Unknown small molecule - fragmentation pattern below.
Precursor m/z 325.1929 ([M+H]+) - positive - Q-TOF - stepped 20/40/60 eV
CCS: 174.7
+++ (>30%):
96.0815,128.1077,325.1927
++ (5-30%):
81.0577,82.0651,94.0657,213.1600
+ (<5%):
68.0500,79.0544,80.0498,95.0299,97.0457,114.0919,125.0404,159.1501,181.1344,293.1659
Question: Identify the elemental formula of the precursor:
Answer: C17H26FN2O3+
Question: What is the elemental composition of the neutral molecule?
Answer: C17H25FN2O3
Question: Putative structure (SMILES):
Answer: N(C)(CC1CC(OC)CN1C)C(=O)CCOc1ccc(F)cc1
Question: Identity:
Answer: 3-(4-fluorophenoxy)-N-{[(2S,4S)-4-methoxy-1-methylpyrrolidin-2-yl]methyl}-N-methylpropanamide
